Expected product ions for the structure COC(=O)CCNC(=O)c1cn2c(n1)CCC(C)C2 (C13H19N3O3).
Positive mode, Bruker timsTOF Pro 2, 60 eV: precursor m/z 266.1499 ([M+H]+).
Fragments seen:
strong (>30%): 80.0370 107.0244 121.0400 163.0868
medium (5-30%): 79.0298 93.0447 93.0569 94.0527 107.0614 120.0699 121.0783 135.0559 135.0937
Ion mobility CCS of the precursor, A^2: 165.4
